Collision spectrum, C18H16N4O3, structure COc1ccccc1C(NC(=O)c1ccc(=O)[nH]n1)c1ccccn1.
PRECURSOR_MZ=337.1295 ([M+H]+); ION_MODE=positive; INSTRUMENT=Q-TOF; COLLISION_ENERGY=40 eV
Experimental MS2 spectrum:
198.0917 (1000) [C13H12NO+] | 197.0838 (20) | 183.0684 (928) [C10H7N4+] | 167.0732 (908) [C12H9N+] | 166.0658 (28) [C12H8N+] | 155.0728 (124) [C11H9N+] | 154.0657 (247) [C11H8N+] | 123.0192 (24) [C5H3N2O2+] | 107.0609 (23) [C6H7N2+]
